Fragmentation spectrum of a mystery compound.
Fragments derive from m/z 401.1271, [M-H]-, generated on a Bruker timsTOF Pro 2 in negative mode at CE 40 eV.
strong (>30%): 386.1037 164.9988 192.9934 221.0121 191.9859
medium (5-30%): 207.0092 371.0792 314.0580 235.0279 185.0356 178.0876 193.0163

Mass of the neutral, [M-H]- basis: 401.1271 + 1.0073 = 402.1344 Da
Formula: C21H23ClN2O4, -0.6 ppm, RDBE 11 (one of 162 candidates at 10 ppm).
Identify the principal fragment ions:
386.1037 C20H19ClN2O4-, loss of a methyl radical (CH3)
371.0792 C19H16ClN2O4-, loss of C2H6
235.0279 C11H8ClN2O2-, loss of C10H14O2
221.0121 C10H6ClN2O2-, loss of C11H16O2
192.9934 C9H4ClNO2-, loss of C12H18NO2
191.9859 C9H3ClNO2-, loss of C12H19NO2
185.0356 C10H5N2O2-, loss of C11H17ClO2
178.0876 C10H12NO2-, loss of C11H10ClNO2
164.9988 C8H4ClNO-, loss of C13H18NO3
Fragment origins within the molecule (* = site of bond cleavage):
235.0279 *N(C)C(=O)c1c[nH]c2cc(Cl)c(OC)cc12
192.9934 *Oc1cc2c(C(*)=O)c[nH]c2cc1Cl
191.9859 *Oc1cc2c(C(*)=O)c[nH]c2cc1Cl
164.9988 *Oc1cc2c(*)c[nH]c2cc1Cl
Identified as COc1cc2c(C(=O)N(C)Cc3cc(OC)c(OC)cc3C)c[nH]c2cc1Cl (molecular formula C21H23ClN2O4).
